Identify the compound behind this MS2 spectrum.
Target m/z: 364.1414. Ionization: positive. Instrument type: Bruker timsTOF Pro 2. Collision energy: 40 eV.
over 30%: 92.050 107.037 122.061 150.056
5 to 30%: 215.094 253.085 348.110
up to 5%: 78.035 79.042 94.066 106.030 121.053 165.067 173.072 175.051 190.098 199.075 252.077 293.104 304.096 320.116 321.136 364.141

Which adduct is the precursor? [M+H]+. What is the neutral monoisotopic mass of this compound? 363.1331. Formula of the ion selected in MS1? C19H18N5O3+. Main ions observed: 348.110 C18H14N5O3+, 215.094 C11H11N4O+, 122.061 C7H8NO+, 106.030 C6H4NO+, 92.050 C6H6N+. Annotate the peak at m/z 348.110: C18H14N5O3+. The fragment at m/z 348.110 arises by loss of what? CH4. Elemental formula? C19H17N5O3. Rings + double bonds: 14. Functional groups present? methoxy; benzene ring; pyridine; imidazole. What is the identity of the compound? 1-{3-[5-(5-methoxy-4-methylpyridin-3-yl)-1,2,4-oxadiazol-3-yl]phenyl}-5-methyl-2,3-dihydro-1H-imidazol-2-one. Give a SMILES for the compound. COc1cncc(-c2nc(-c3cccc(-n4c(C)c[nH]c4=O)c3)no2)c1C.
